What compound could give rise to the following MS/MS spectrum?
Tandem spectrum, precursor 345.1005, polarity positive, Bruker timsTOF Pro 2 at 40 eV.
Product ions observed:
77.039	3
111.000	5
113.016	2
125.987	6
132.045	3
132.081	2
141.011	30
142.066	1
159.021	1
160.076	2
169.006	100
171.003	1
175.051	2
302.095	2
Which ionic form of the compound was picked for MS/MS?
[M+H]+
Neutral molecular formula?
C18H17ClN2O3
SMILES:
COc1cc(Cl)cc(C(=O)N2CCCc3c(C(N)=O)cccc32)c1
Compound:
1-(3-chloro-5-methoxybenzoyl)-1,2,3,4-tetrahydroquinoline-5-carboxamide
